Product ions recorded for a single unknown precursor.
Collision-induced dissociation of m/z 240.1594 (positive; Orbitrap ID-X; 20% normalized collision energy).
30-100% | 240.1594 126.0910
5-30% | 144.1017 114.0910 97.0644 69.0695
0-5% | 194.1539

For [M+H]+ the neutral molecule weighs 240.1594 - 1.0073 = 239.1521.
Candidates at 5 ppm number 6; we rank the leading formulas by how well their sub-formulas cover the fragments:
C13H21NO3 -0.1 ppm, 100%
C7H22N5O2P +4.2 ppm, 33%
C6H21N7OS -3.0 ppm, 15%
Top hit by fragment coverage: C13H21NO3 [-0.1 ppm, RDBE 4]
Sub-formulas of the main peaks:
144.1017 C7H14NO2+, loss of C6H8O
126.0910 C7H12NO+, loss of C6H10O2
114.0910 C6H12NO+, loss of C7H10O2
97.0644 C6H9O+, loss of C7H13NO2
69.0695 C5H9+, loss of C8H13NO3
Portions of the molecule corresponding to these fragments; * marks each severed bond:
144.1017 *NC1CCC(C(=O)O)CC1
114.0910 *NC(=O)C1CCCC1
97.0644 *C(=O)C1CCCC1
69.0695 *C1CCCC1
Output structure O=C(O)C1CCC(NC(=O)C2CCCC2)CC1, formula C13H21NO3.
